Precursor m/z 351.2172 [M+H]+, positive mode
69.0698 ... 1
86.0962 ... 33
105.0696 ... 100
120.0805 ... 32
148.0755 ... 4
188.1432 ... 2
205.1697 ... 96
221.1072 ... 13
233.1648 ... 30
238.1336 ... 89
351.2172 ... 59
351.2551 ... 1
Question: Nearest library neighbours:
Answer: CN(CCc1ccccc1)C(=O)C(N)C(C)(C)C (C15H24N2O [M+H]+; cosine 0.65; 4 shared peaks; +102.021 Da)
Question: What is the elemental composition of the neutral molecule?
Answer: C21H26N4O
Question: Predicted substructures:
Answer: amide; primary amine; benzene ring; imidazole
Question: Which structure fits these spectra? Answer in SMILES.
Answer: CC(C)(C)C(N)C(=O)NCc1cccc(Cn2cnc3ccccc32)c1
Question: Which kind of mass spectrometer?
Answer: Orbitrap ID-X
Question: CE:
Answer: NCE 30
